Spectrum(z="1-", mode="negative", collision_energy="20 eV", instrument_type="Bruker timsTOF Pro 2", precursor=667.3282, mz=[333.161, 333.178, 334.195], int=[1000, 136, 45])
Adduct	[2M-H]-
Formula	C21H22N2O2
